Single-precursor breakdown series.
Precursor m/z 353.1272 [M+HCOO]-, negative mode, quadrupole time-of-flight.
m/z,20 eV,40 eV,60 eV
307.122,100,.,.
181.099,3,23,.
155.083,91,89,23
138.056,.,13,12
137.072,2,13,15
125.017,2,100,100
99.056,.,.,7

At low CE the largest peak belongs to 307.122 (C16H20ClN2O2-); by high CE, 125.017 (C7H6Cl-) is largest.
Assign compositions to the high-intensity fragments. 307.122 C16H20ClN2O2-, 181.099 C9H13N2O2-, 155.083 C7H11N2O2-, 138.056 C7H8NO2-, 137.072 C7H9N2O-, 125.017 C7H6Cl-. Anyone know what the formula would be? C16H21ClN2O2. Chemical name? N-[1-(2-chlorophenyl)propan-2-yl]-2-[(2-methylcyclopropyl)formamido]acetamide. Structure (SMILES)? CC(Cc1ccccc1Cl)NC(=O)CNC(=O)C1CC1C.
